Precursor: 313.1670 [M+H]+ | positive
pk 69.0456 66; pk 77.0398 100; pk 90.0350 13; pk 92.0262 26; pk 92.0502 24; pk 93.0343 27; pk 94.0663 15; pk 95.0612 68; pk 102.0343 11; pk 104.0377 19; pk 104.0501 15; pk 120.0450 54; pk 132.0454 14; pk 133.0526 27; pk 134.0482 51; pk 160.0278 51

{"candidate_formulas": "C11H26Cl2N6 (+0.4 ppm), C17H20N4O2 (+3.5 ppm), C12H26FN2O4P (-5.4 ppm); 31 CHNOPSFCl formulas within 10 ppm", "formula": "C17H20N4O2", "fragments": "95.0612 C5H7N2+; 77.0398 C6H5+; 69.0456 C3H5N2+", "smiles": "COc1ccccc1-c1noc(C(CC(C)C)n2ccnc2)n1", "name": "5-[1-(1H-imidazol-1-yl)-3-methylbutyl]-3-(2-methoxyphenyl)-1,2,4-oxadiazole", "instrument": "Bruker timsTOF Pro 2", "collision_energy": "60 eV", "ccs": "182.9"}
